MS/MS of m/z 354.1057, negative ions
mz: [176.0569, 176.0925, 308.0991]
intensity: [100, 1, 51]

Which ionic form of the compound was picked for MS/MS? [M+HCOO]-
Possible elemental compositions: C12H15N5O5 (+0.6 ppm), C15H14F3N3O (-4.5 ppm), C13H16FN5OS (+5.0 ppm); 22 CHNOPSFCl formulas within 5 ppm
What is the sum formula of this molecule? C12H15N5O5
What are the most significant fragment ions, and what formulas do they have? 308.0991 C12H14N5O5-
What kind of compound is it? Nucleosides, nucleotides, and analogues > Pyrrolopyrimidine nucleosides and nucleotides
What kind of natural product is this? Carbohydrates > Nucleosides > Purine nucleos(t)ides
Best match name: sangivamycin
Connectivity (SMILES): NC(=O)c1cn(C2OC(CO)C(O)C2O)c2ncnc(N)c12
What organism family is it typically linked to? Streptomycetaceae
Instrument: Orbitrap ID-X
Which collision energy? 20% (normalized)
